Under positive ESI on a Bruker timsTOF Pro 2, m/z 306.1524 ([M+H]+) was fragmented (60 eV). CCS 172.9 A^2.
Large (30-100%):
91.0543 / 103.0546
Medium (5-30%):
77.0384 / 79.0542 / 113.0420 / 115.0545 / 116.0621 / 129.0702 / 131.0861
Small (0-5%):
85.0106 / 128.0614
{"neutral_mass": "305.1449", "precursor_ion": "C17H24NO2S+", "fragments": "131.0861 C10H11+, 103.0546 C8H7+, 91.0543 C7H7+", "diagnostic_ions": "77.0384 = phenyl", "formula": "C17H23NO2S", "smiles": "O=C(NCC1(O)CCSCC1)C1(c2ccccc2)CCC1"}
